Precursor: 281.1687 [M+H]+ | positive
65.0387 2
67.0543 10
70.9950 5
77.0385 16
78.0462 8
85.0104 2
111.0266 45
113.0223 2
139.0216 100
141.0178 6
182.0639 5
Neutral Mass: 280.1609
Formula: C15H24N2OS
Smiles: C1CCN(CCNC(=O)c2cc(C)sc2C)CC1C
Instrument: Bruker timsTOF Pro 2
Collision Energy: 60 eV
Ccs: 169.1
